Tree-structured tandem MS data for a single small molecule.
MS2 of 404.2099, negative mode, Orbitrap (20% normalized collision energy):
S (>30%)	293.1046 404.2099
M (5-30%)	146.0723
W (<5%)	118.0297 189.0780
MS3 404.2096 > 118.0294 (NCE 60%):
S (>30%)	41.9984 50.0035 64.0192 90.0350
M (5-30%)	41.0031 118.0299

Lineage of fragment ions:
C23H26N5O2- -(C16H22N4O)-> C7H4NO-
adduct	[M-H]-
formula	C23H27N5O2
smiles	C12(CCN(C)CC1)CC(NC(=O)c1cc(C)nc3n[nH]c(C)c13)c1ccccc1O2
